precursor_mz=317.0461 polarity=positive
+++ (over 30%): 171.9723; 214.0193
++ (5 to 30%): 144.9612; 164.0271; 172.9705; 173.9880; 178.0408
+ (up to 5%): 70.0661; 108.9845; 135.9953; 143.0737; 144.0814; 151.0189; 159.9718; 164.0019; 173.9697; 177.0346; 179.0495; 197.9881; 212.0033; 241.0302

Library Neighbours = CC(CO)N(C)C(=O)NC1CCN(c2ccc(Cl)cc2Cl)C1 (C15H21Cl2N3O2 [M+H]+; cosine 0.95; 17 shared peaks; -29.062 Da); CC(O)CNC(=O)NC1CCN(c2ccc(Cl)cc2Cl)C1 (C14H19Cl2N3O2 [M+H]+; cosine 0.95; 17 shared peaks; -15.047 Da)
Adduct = [M+H]+
Formula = C13H14Cl2N2O3
Smiles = O=C(CO)NC1CCCN(c2ccc(Cl)cc2Cl)C1=O
Instrument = Bruker timsTOF Pro 2
Collision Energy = 60 eV
Ccs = 168.1
